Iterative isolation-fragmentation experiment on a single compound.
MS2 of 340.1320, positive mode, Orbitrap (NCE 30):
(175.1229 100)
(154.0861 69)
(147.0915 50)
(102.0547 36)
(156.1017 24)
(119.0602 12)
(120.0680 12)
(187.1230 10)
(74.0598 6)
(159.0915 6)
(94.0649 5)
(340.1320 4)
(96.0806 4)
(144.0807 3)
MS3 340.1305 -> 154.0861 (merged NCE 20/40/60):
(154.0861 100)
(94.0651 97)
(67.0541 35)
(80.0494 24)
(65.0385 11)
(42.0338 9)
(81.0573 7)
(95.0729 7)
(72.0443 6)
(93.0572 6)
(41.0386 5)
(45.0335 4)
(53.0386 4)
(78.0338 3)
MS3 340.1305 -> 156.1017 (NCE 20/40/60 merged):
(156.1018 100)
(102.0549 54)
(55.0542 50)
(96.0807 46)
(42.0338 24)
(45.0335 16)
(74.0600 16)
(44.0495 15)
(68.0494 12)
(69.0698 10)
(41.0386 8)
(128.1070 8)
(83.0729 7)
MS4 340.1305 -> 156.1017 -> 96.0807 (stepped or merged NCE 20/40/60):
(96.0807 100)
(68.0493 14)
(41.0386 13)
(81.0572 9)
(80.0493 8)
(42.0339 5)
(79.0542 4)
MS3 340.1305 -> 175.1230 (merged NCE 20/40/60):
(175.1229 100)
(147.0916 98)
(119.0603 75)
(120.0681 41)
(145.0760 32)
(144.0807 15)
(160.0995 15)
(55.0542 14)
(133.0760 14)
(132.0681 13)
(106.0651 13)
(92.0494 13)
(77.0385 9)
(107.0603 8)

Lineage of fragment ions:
C15H22N3O4S+ -(C7H10N2O2S)-> C8H12NO2+
C15H22N3O4S+ -(C7H8N2O2S)-> C8H14NO2+ -(C2H4O2)-> C6H10N+
C15H22N3O4S+ -(C4H7NO4S)-> C11H15N2+
Q: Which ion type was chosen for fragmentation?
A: [M+H]+
Q: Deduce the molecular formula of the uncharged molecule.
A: C15H21N3O4S
Q: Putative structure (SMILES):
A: COC(=O)CN1CCC(N2c3ccccc3N(C)S2(=O)=O)CC1
